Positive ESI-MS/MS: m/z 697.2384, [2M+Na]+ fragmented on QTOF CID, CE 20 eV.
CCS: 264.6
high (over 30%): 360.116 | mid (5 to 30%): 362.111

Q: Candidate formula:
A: C19H19N3OS
